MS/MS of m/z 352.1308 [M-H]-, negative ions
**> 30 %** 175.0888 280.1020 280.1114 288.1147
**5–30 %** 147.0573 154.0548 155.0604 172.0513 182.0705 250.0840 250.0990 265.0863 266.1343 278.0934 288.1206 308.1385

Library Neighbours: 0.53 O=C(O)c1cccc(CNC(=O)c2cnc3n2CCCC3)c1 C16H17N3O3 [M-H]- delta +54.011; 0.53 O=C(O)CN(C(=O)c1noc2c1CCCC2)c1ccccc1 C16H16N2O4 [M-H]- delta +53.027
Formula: C19H19N3O4
Fragments: 280.1114 C16H14N3O2-, 280.1020 C17H14NO3-, 175.0888 C10H11N2O-
Rdbe: 12
Smiles: CN1CCC(=O)Nc2cc(C(=O)NCc3ccc(C(=O)O)cc3)ccc21
Instrument: Bruker timsTOF Pro 2
Collision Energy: 40 eV
Ccs: 203.0
